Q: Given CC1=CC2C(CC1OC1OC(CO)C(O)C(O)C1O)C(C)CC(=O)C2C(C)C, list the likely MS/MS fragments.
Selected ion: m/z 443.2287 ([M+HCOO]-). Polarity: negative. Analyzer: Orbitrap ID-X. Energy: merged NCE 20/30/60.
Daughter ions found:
strong (>30%): 44.9978 [CHO2-]
medium (5-30%): 59.0135 [C2H3O2-] 71.0135 [C3H3O2-] 101.0241 [C4H5O3-] 161.0452 [C6H9O5-] 397.2215 [C21H33O7-] 443.2266
weak (<5%): 73.0291 [C3H5O2-] 85.0292 [C4H5O2-] 89.0240 [C3H5O3-] 113.0242 [C5H5O3-]
